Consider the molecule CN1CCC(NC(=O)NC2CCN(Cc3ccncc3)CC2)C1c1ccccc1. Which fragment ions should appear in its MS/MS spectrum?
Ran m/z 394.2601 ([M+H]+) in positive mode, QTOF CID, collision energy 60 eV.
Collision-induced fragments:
{91.0554, 15} <C7H7+>
{92.0502, 98} <C6H6N+>
{115.0545, 17} <C9H7+>
{117.0701, 56} <C9H9+>
{119.0610, 12} <C7H7N2+>
{120.0814, 22} <C8H10N+>
{121.0769, 18} <C7H9N2+>
{128.0499, 12} <C9H6N+>
{129.0705, 61} <C10H9+>
{134.0969, 25} <C9H12N+>
{146.0966, 14} <C10H12N+>
{147.0927, 16} <C9H11N2+>
{158.0960, 13} <C11H12N+>
{160.1123, 80} <C11H14N+>
{175.1232, 100} <C11H15N2+>
{203.1184, 12} <C12H15N2O+>
CCS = 210.7
